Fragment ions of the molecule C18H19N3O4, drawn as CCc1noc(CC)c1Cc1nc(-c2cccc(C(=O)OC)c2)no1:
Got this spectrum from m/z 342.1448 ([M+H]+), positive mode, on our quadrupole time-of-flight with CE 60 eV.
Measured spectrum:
75.0237 47 C6H3+
77.0392 40 C6H5+
90.0344 96 C6H4N+
103.0185 46 C7H3O+
117.0455 66 C7H5N2+
119.0134 100 C7H3O2+
120.0210 84
135.0445 63 C8H7O2+
